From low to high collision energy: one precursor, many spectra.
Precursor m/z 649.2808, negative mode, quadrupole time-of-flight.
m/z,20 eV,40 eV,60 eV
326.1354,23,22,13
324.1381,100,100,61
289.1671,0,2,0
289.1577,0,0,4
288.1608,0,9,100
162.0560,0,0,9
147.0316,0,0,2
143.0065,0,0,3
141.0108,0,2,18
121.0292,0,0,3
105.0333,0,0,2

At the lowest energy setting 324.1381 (C17H23ClNO3-) is the base peak; at the highest, 288.1608 (C17H22NO3-) is.
Adduct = [2M-H]-
Formula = C17H24ClNO3
Smiles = CC(O)(CNC(=O)Cc1ccc(O)cc1Cl)C1CCCCC1
